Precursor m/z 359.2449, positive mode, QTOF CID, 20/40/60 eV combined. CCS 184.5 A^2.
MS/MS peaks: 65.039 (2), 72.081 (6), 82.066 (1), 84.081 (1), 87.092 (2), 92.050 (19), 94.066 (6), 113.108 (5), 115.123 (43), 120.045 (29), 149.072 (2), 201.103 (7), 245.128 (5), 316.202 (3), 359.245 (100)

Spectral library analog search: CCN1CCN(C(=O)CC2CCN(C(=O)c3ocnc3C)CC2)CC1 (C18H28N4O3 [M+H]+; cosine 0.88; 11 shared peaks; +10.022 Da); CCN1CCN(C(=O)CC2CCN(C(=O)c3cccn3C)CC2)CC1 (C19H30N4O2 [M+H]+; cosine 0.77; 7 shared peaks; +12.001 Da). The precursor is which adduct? [M+H]+. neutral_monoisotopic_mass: 358.2369. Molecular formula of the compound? C20H30N4O2. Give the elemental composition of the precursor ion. C20H31N4O2+. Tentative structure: CCN1CCN(C(=O)CC2CCN(C(=O)c3ccnc(C)c3)CC2)CC1.
